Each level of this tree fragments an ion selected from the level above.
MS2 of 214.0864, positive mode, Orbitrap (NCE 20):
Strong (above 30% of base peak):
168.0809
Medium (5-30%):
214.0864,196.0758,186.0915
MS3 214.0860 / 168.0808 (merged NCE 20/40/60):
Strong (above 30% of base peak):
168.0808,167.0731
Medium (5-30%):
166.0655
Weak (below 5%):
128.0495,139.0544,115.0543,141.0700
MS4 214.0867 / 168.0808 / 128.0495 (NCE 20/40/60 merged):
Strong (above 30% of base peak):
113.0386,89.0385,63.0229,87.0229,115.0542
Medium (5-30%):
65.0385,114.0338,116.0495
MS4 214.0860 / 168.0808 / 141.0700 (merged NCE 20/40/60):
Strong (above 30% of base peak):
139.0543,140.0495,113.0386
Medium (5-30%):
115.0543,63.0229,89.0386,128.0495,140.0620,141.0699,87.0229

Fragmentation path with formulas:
C13H12NO2+, minus CH2O2 gives C12H10N+, minus C3H4 gives C9H6N+
C13H12NO2+, minus CH2O2 gives C12H10N+, minus CHN gives C11H9+
Question: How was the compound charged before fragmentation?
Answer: [M+H]+
Question: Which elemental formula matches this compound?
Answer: C13H11NO2
Question: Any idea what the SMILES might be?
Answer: O=C(O)c1nc2ccccc2cc1C1CC1
